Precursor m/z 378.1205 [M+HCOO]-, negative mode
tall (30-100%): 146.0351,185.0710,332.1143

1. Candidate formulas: C12H22F3NO4S (+0.4 ppm), C18H15N5O2 (-0.8 ppm), C15H16FN5O3 (-4.3 ppm); 29 CHNOPSFCl formulas within 5 ppm
2. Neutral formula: C18H15N5O2
3. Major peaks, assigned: 332.1143 C18H14N5O2-
4. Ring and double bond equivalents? 14
5. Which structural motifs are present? amide; benzene ring; indole
6. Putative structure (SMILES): O=C(NCCn1nnc2ccccc2c1=O)c1c[nH]c2ccccc12
7. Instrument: Orbitrap ID-X
8. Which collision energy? NCE 20
